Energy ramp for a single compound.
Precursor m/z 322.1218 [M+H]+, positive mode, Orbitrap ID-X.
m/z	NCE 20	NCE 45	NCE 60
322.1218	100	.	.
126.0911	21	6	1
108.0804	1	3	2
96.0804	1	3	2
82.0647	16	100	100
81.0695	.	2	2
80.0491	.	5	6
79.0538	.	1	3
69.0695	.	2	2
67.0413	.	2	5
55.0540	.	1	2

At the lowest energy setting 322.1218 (C15H20N3O3S+) is the base peak; at the highest, 82.0647 (C5H8N+) is.
1. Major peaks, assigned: 82.0647 C5H8N+
2. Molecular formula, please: C15H19N3O3S
3. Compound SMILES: CS(=O)(=O)c1ccc(-c2noc(CCC3CCNC3)n2)cc1
